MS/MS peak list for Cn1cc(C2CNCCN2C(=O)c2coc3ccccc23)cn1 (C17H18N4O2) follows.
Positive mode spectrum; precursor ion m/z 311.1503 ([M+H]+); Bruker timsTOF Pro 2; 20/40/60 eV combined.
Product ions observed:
Abundant [30-100%]: m/z 145.0292 [C9H5O2+]; 188.0714 [C11H10NO2+]; 311.1510 [C17H19N4O2+]
Less abundant [5-30%]: m/z 89.0392 [C7H5+]
Low abundance [0-5%]: m/z 117.0340 [C8H5O+]
